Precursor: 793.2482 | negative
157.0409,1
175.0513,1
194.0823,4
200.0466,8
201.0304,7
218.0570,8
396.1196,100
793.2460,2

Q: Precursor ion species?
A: [2M-H]-
Q: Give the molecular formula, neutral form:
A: C20H19N3O6
Q: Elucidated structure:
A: COc1ccc(C(CC(=O)O)NC(=O)Cn2c(=O)[nH]c3ccccc3c2=O)cc1
Q: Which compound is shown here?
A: 3-[2-(2,4-dioxo-1,2,3,4-tetrahydroquinazolin-3-yl)acetamido]-3-(4-methoxyphenyl)propanoic acid
Q: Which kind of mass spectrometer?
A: Bruker timsTOF Pro 2
Q: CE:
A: stepped 20/40/60 eV
Q: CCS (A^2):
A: 264.0
